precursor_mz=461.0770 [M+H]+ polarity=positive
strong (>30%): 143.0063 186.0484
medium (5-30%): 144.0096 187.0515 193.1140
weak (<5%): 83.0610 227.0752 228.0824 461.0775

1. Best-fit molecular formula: C19H22ClFN2O4S2
2. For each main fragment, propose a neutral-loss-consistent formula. 193.1140 C11H14FN2+, 186.0484 C9H10ClFN+, 143.0063 C7H5ClF+
3. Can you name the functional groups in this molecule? sulfone, tertiary amine, sulfonamide, benzene ring, piperazine, aryl fluoride, aryl chloride
4. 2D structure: Cc1ccc(S(C)(=O)=O)cc1S(=O)(=O)N1CCN(Cc2c(F)cccc2Cl)CC1
5. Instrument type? Bruker timsTOF Pro 2
6. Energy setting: 40 eV
7. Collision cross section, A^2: 200.8
